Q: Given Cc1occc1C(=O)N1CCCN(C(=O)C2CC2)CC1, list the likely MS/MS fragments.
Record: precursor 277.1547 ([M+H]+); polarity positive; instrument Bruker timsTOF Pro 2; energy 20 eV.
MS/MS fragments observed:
m=109.0289 i=100; m=127.0871 i=6; m=166.0867 i=2; m=191.1188 i=2; m=195.1136 i=8; m=209.1291 i=46; m=277.1553 i=42
